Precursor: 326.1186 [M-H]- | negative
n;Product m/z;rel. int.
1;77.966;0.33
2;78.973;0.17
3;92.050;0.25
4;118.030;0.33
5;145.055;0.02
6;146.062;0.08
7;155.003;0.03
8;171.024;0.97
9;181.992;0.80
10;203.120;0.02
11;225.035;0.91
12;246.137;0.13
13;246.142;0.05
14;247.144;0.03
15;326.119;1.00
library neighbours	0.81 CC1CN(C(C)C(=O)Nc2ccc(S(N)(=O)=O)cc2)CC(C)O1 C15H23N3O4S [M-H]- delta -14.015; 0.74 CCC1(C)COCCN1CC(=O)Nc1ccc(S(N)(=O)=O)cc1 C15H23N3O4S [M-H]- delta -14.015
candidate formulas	C14H21N3O4S (+1.8 ppm), C12H26NO5PS (-3.2 ppm), C16H22ClNO4 (+6.5 ppm), C16H19F2NO4 (-7.1 ppm); 50 CHNOPSFCl formulas within 10 ppm
formula	C14H21N3O4S
fragments	225.035 C9H9N2O3S-, 181.992 C7H4NO3S-, 171.024 C6H7N2O2S-, 118.030 C7H4NO-, 77.966 NO2S-
rdbe	6
groups	amide; tertiary amine; sulfonamide; benzene ring; morpholine
smiles	CC1CN(C(C)C(=O)Nc2ccc(S(N)(=O)=O)cc2)CCO1
instrument	Bruker timsTOF Pro 2
collision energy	40 eV
ccs	182.4
